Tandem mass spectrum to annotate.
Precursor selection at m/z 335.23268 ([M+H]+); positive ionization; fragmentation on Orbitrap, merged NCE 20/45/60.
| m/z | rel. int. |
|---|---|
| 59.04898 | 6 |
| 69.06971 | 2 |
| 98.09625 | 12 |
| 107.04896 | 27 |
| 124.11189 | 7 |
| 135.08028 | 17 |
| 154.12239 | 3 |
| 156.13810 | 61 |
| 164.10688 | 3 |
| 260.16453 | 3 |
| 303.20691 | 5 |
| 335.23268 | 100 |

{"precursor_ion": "C19H31N2O3+", "diagnostic_ions": "107.04896 = hydroxybenzyl", "formula": "C19H30N2O3", "groups": "amide; methoxy; tertiary amine; benzene ring; piperidine", "smiles": "CCOc1ccc(CC(=O)NCC2CCN(CCOC)CC2)cc1"}
